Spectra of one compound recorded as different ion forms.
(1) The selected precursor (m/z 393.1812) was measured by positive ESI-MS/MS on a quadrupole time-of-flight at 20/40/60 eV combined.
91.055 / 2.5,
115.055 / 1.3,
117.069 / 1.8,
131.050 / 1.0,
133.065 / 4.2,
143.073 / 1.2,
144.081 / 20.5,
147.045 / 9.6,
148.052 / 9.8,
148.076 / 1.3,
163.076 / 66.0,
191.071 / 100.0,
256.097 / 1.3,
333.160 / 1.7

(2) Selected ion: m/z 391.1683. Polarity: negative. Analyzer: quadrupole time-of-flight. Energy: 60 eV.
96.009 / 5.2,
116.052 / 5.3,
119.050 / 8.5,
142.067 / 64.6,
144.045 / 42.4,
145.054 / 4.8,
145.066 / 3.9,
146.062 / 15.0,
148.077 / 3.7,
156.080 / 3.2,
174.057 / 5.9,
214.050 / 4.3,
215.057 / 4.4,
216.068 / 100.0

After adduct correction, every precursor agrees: 392.1739 from 393.1812 as [M+H]+, 392.1756 from 391.1683 as [M-H]-.
- Elemental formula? C23H24N2O4
- Label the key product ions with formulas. from the [M-H]- precursor, 216.068 C12H10NO3-; 146.062 C9H8NO-; 144.045 C9H6NO-; 142.067 C10H8N-; 119.050 C8H7O-
- Structure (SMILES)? COC(=O)C(NC(=O)CC(C)c1c[nH]c2ccccc12)c1ccc2c(c1)CCO2
